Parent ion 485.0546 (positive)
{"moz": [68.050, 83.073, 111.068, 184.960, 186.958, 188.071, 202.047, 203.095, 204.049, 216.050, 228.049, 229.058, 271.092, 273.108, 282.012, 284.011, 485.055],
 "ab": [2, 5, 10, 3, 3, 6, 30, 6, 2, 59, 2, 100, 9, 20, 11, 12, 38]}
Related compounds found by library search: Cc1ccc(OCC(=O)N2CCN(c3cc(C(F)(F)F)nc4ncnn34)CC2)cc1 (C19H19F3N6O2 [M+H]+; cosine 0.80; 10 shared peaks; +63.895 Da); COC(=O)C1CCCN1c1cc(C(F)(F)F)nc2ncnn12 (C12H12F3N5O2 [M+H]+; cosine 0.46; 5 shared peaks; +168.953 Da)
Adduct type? [M+H]+
Identify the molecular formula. C18H16BrF3N6O2
Best-matching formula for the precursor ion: C18H17BrF3N6O2+
Elucidated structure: c1(OCC(=O)N2CCN(c3cc(C(F)(F)F)nc4ncnn34)CC2)ccc(Br)cc1
Identified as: 2-(4-bromophenoxy)-1-{4-[5-(trifluoromethyl)-[1,2,4]triazolo[1,5-a]pyrimidin-7-yl]piperazin-1-yl}ethan-1-one
Instrument: Bruker timsTOF Pro 2
Collision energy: 40 eV
CCS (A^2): 183.4
